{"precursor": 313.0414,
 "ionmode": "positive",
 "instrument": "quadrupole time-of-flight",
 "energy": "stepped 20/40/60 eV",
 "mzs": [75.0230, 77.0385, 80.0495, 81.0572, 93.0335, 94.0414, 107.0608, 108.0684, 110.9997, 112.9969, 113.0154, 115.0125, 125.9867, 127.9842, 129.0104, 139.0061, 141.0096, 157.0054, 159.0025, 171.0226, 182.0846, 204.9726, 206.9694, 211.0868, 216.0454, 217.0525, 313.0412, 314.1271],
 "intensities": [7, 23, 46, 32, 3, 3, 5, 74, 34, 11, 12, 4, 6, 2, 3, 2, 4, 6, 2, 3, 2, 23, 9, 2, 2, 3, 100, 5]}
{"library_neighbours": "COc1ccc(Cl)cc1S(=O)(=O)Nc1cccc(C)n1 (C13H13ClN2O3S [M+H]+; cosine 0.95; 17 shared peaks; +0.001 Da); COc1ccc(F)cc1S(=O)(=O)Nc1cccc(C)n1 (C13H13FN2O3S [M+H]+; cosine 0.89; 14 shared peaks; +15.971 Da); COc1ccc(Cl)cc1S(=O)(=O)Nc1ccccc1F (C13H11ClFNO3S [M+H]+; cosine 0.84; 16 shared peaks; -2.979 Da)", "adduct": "[M+H]+", "formula": "C13H13ClN2O3S", "precursor_ion": "C13H14ClN2O3S+", "fragments": "110.9997 C6H4Cl+, 108.0684 C6H8N2+, 80.0495 C5H6N+", "smiles": "COc1ccc(Cl)cc1S(=O)(=O)Nc1cc(C)ccn1"}
